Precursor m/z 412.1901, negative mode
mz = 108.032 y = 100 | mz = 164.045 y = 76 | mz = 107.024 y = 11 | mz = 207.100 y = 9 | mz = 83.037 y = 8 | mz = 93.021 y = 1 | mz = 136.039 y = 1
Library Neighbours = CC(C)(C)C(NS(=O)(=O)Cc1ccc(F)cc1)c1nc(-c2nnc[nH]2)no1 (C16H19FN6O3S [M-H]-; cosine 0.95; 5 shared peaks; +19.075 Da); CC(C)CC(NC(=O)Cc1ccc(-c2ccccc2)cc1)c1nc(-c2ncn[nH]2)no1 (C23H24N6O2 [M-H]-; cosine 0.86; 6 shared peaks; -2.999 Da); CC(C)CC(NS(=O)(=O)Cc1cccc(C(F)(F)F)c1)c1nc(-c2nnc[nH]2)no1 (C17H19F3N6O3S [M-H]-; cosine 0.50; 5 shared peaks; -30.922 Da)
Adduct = [M-H]-
Formula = C20H24FN7O2
Precursor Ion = C20H23FN7O2-
Fragments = 207.100 C8H11N6O-, 164.045 C7H6N3O2-, 108.032 C3H2N5-
Smiles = CC(C)C(NC(=O)NC1CCC(c2ccc(F)cc2)C1)c1nc(-c2nnc[nH]2)no1
Instrument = Bruker timsTOF Pro 2
Collision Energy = 60 eV
Ccs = 198.9
